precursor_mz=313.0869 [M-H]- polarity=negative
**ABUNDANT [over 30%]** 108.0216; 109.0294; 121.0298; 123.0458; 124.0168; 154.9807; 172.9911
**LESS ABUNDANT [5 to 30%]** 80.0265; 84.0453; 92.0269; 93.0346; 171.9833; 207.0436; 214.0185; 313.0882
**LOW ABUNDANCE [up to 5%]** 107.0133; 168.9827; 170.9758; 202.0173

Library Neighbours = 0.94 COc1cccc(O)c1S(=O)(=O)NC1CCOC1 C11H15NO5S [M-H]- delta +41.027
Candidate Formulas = C13H15F5O3 (+0.1 ppm), C13H18N2O5S (+1.7 ppm), C14H14N6OS (-2.6 ppm), C11H15FN6O2S (-6.2 ppm), C15H16F2O5 (-7.7 ppm); 63 CHNOPSFCl formulas within 10 ppm
Formula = C13H18N2O5S
Fragments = 172.9911 C6H5O4S-, 154.9807 C6H3O3S-, 123.0458 C7H7O2-, 121.0298 C7H5O2-, 108.0216 C6H4O2-
Name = 2-hydroxy-6-methoxy-N-[2-(2-oxopyrrolidin-1-yl)ethyl]benzene-1-sulfonamide
Smiles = Oc1cccc(OC)c1S(=O)(=O)NCCN1CCCC1=O
Instrument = Bruker timsTOF Pro 2
Collision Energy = 40 eV
Ccs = 169.9
